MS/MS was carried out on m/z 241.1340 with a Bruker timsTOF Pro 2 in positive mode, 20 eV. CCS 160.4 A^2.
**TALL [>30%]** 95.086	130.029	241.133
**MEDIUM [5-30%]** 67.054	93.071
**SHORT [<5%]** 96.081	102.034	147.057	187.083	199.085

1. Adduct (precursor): [M+H]+
2. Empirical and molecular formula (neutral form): C15H16N2O
3. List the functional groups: amide, nitrile, benzene ring
4. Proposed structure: N#Cc1cccc(C(=O)NC(C2CC2)C2CC2)c1
